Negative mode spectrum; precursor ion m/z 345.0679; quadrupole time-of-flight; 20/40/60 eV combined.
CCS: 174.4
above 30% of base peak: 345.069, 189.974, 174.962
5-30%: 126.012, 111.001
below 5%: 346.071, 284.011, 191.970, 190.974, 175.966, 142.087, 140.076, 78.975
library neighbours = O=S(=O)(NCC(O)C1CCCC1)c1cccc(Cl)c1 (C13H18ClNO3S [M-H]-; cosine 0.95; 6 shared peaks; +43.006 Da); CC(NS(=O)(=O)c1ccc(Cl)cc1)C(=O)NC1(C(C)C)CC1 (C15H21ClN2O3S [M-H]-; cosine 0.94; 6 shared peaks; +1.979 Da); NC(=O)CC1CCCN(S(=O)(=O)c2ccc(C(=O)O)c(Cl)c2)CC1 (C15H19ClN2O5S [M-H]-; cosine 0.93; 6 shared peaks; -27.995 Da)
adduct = [M-H]-
candidate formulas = C14H19ClN2O4S (-0.7 ppm), C10H15ClN8O2S (+7.1 ppm), C12H12F2N4O6 (+7.8 ppm), C17H15ClN2O4 (+9.1 ppm); 114 CHNOPSFCl formulas within 10 ppm
formula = C14H19ClN2O4S
fragments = 189.974 C6H5ClNO2S-, 174.962 C6H4ClO2S-, 111.001 C6H4Cl-
smiles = O=C(NCCO)C1CCN(S(=O)(=O)c2ccc(Cl)cc2)CC1
